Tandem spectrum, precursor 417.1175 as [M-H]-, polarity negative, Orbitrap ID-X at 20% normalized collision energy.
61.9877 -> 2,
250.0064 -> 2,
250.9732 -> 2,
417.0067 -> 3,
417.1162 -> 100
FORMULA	C20H17F3N4O3
GROUPS	amide, alcohol, aniline nitrogen, benzene ring, pyrimidine, trifluoromethyl
SMILES	O=C(NCCO)c1cccc(-c2cc(Nc3ccc(OC(F)(F)F)cc3)ncn2)c1
NAME	GNF-5
